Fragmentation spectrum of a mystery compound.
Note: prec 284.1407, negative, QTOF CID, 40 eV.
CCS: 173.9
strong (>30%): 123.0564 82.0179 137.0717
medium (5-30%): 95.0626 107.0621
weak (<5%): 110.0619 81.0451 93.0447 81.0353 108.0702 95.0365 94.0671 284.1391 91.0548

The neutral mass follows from [M-H]- as 284.1407 + 1.0073 = 285.1480 Da.
Mass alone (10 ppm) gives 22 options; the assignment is C16H19N3O2, error +0.9 ppm, RDBE 9.
Major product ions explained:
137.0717 C7H9N2O-, loss of C9H9NO
123.0564 C6H7N2O-, loss of C10H11NO
107.0621 C6H7N2-, loss of C10H11NO2
95.0626 C5H7N2-, loss of C11H11NO2
Our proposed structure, Cc1ccccc1CNC(=O)Cn1cnc(C)c(C)c1=O, matches the formula C16H19N3O2.
